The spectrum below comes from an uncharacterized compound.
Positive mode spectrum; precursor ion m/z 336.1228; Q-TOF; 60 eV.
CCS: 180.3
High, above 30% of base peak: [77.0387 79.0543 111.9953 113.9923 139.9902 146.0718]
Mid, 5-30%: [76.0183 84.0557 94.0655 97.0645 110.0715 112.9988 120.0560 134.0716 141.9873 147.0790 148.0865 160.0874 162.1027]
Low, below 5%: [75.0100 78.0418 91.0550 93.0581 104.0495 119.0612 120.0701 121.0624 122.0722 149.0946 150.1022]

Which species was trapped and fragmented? [M+H]+. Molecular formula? C15H18ClN5O2. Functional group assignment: amide; alcohol; pyridine; aryl chloride. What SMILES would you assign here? Cn1cnnc1C1CC(O)C(CNC(=O)c2cncc(Cl)c2)C1.
